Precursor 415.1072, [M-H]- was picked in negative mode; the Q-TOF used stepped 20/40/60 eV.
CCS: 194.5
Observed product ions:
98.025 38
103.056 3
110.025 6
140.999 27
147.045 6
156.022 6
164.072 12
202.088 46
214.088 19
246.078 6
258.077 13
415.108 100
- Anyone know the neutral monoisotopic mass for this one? 416.1139
- Formula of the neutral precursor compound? C21H21ClN2O5
- Fragment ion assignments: 214.088 C13H12NO2-, 202.088 C12H12NO2-, 98.025 C4H4NO2-
- Structure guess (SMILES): COc1ccc(Cl)cc1N1CC(C(=O)NC(Cc2ccccc2)C(=O)O)CC1=O
